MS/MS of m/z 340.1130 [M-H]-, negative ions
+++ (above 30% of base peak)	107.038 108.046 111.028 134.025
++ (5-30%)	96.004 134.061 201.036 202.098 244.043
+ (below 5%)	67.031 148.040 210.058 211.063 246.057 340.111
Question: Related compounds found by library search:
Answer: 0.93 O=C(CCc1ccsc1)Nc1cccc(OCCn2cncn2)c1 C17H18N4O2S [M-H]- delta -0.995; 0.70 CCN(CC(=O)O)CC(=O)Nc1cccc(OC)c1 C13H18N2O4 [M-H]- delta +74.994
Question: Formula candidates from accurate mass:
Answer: C18H19N3O2S (+1.4 ppm), C19H20NO3P (+6.4 ppm), C11H24N3O5PS (+8.3 ppm), C15H23N3O2S2 (-8.5 ppm), C15H20ClF4NO (+9.7 ppm); 64 CHNOPSFCl formulas within 10 ppm
Question: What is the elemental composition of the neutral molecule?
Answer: C18H19N3O2S
Question: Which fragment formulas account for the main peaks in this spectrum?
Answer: 134.025 C7H4NO2-; 108.046 C6H6NO-; 107.038 C6H5NO-
Question: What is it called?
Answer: N-{3-[2-(1H-imidazol-1-yl)ethoxy]phenyl}-3-(thiophen-3-yl)propanamide
Question: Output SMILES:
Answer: O=C(CCc1ccsc1)Nc1cccc(OCCn2ccnc2)c1
Question: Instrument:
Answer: Bruker timsTOF Pro 2
Question: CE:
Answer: 40 eV
Question: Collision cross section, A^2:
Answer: 187.0
